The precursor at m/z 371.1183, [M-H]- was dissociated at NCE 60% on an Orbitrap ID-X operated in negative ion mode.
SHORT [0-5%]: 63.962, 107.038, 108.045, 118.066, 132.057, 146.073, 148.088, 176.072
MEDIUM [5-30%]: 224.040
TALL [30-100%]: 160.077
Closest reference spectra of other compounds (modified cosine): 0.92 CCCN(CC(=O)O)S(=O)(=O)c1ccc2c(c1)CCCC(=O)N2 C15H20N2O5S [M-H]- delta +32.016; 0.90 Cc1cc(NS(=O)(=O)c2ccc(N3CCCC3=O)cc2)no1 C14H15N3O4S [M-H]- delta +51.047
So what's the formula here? C18H20N4O3S
Does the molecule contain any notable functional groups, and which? lactam, sulfonamide, benzene ring, pyrimidine
Output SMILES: Cc1ncc(NS(=O)(=O)c2ccc3c(c2)CCCC(=O)N3)c(C2CC2)n1
